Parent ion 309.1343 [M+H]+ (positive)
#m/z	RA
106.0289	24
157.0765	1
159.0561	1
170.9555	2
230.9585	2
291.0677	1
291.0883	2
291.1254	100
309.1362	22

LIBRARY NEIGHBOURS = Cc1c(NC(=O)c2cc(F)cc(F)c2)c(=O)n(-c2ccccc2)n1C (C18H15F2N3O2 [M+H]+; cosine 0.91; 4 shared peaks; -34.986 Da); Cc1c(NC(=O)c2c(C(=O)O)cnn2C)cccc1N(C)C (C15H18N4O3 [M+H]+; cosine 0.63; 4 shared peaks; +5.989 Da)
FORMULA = C17H16N4O2
FRAGMENTS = 291.1254 C17H15N4O+; 106.0289 C6H4NO+
GROUPS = amide; benzene ring; pyridine; pyrazole
SMILES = Cc1c(NC(=O)c2cccnc2)c(=O)n(-c2ccccc2)n1C
NAME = nifenazone
INSTRUMENT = Orbitrap ID-X
COLLISION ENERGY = NCE 20%
